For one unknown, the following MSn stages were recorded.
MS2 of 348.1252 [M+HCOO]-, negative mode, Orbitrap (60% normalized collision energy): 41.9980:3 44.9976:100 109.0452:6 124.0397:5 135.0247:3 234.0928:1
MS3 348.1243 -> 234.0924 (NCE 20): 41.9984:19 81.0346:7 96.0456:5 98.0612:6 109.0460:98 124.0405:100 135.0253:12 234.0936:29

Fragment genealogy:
C18H19FNO5- -(C2H7FO4)-> C16H12NO-
Provide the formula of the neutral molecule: C17H18FNO3
Inferred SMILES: O=C(Cc1ccc(F)cc1)NCC(O)(c1ccco1)C1CC1
